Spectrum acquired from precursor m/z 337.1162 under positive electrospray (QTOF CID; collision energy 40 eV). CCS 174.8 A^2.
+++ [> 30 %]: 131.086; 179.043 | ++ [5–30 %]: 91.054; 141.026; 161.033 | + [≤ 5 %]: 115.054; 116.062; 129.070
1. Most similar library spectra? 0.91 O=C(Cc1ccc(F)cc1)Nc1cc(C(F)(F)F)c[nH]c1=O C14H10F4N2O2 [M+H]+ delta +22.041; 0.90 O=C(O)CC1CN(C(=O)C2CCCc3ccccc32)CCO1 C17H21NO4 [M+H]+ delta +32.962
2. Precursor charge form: [M+H]+
3. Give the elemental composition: C17H15F3N2O2
4. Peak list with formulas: 179.043 C6H6F3N2O+, 141.026 C6H3F2N2+, 131.086 C10H11+
5. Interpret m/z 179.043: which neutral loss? C11H10O
6. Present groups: amide, benzene ring, pyridine, trifluoromethyl
7. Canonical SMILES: O=C(Cc1ccc2c(c1)CCC2)Nc1cc(C(F)(F)F)c[nH]c1=O
